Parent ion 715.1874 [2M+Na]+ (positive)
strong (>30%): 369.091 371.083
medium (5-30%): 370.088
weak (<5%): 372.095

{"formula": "C17H16ClFN4O", "rdbe": "11", "instrument": "Bruker timsTOF Pro 2", "collision_energy": "40 eV", "ccs": "238.1"}
